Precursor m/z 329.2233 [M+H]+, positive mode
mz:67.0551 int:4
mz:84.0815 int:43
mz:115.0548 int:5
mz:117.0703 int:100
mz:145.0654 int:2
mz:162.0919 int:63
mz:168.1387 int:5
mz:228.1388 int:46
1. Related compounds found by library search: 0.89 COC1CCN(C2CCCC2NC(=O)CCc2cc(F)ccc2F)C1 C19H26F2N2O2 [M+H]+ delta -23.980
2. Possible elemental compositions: C12H30ClFN6O (+2.0 ppm), C18H33O3P (-2.2 ppm), C11H30FN6O2P (+2.5 ppm), C20H28N2O2 (+2.9 ppm); 19 CHNOPSFCl formulas within 10 ppm
3. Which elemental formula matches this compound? C20H28N2O2
4. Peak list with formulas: 228.1388 C15H18NO+, 168.1387 C10H18NO+, 162.0919 C10H12NO+, 117.0703 C9H9+, 84.0815 C5H10N+
5. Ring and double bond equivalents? 8
6. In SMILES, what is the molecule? COC1CCN(C2CCCC2NC(=O)C2Cc3ccccc3C2)C1
7. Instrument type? Bruker timsTOF Pro 2
8. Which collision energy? 40 eV
9. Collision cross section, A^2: 182.5
